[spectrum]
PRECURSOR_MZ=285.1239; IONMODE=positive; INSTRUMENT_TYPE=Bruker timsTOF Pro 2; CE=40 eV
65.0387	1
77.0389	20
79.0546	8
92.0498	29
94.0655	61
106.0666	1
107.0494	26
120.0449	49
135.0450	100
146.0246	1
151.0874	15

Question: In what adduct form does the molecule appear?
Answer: [M+H]+
Question: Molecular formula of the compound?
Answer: C16H16N2O3
Question: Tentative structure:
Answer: N(C)C(=O)c1cccc(NC(=O)c2cc(C)ccc2O)c1
